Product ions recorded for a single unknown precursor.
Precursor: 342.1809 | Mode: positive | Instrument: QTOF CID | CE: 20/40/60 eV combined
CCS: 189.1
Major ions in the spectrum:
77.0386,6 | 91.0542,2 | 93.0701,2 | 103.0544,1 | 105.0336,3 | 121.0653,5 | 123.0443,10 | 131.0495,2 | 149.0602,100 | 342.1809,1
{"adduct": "[M+H]+", "formula": "C19H23N3O3", "smiles": "C1CCC(=O)NC1c1c(C)nn(Cc2ccc3c(c2)OCCO3)c1C", "name": "6-{1-[(2,3-dihydro-1,4-benzodioxin-6-yl)methyl]-3,5-dimethyl-1H-pyrazol-4-yl}piperidin-2-one"}
